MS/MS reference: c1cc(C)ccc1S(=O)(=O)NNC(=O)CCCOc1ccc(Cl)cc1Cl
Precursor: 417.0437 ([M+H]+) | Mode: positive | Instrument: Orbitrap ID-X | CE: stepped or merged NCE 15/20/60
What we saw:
{"mz_values": [53.0020,69.0332,79.0209,91.0538,99.0550,100.0628,139.0210,174.9711,188.9866,230.9975,249.0079,255.0798,417.0453], "intensity_values": [4,54,6,3,5,8,5,5,5,100,11,29,4], "ann": ["C3HO+","C4H5O+","","C7H7+","C4H7N2O+","C4H8N2O+","C7H7OS+","C7H5Cl2O+","C8H7Cl2O+","C10H9Cl2O2+","","C11H15N2O3S+","C17H19Cl2N2O4S+"]}
